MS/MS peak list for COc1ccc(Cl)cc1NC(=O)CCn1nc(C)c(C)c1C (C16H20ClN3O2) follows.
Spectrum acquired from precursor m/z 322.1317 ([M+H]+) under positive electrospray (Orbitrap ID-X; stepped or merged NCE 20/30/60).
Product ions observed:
S (> 30 %): 55.0176 [C3H3O+] 111.0914 [C6H11N2+] 165.1023 [C9H13N2O+]
M (5–30 %): 123.0914 [C7H11N2+] 212.0475 [C10H11ClNO2+] 322.1317 [C16H21ClN3O2+]
W (≤ 5 %): 158.0365 [C7H9ClNO+] 194.0368 [C10H9ClNO+]
